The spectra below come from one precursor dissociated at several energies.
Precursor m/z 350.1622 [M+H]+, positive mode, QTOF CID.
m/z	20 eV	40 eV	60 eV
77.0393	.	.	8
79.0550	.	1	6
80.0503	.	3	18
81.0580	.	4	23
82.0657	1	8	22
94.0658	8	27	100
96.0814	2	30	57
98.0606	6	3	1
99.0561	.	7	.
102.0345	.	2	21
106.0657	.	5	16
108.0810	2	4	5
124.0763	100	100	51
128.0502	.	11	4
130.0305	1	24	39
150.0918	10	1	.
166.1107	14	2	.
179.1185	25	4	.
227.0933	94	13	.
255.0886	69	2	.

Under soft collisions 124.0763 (C7H10NO+) leads; under hard collisions 94.0658 (C6H8N+) leads.
Fragments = 255.0886 C13H11N4O2+; 227.0933 C12H11N4O+; 179.1185 C10H15N2O+; 150.0918 C9H12NO+; 130.0305 C8H4NO+; 124.0763 C7H10NO+; 106.0657 C7H8N+; 102.0345 C7H4N+
Formula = C19H19N5O2
Smiles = Cn1cccc1C1COCCN1Cc1nnc(-c2ccc(C#N)cc2)o1
